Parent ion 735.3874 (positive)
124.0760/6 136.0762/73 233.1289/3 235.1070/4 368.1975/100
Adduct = [2M+H]+
Formula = C21H25N3O3
Fragments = 368.1975 C21H26N3O3+; 235.1070 C12H15N2O3+; 136.0762 C8H10NO+; 124.0760 C7H10NO+
Smiles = Cc1cc(C)c(CNC(=O)C2CC(=O)N(CCc3ccccc3)C2)c(=O)[nH]1
Instrument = Bruker timsTOF Pro 2
Collision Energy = 20/40/60 eV combined
Ccs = 257.9
